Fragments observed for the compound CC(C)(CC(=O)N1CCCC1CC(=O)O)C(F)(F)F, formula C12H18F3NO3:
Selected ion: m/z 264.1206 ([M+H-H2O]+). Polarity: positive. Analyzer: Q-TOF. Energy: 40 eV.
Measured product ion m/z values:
**INTENSE [over 30%]** 70.065 [C4H8N+]
**MODERATE [5 to 30%]** 153.053 [C6H8F3O+] 105.051 [C5H7F2+] 85.045 [C5H6F+]
**FAINT [up to 5%]** 68.051 [C4H6N+]
